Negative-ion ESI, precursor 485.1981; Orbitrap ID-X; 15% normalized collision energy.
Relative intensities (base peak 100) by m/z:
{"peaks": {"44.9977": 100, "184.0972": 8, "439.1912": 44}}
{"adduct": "[M+HCOO]-", "candidate_formulas": "C22H28N6O2S (+1.0 ppm), C20H38FO3PS2 (+3.4 ppm), C15H31ClFN8O2P (+4.3 ppm); 80 CHNOPSFCl formulas within 5 ppm", "formula": "C22H28N6O2S", "precursor_ion": "C23H29N6O4S-", "fragments": "439.1912 C22H27N6O2S-", "neutral_losses": "CH2O2 (formic acid from the adduct) to 439.1912", "smiles": "CSc1ccc(CNC(=O)Cn2nc3c(N4CC(C)CC(C)C4)nccn3c2=O)cc1"}
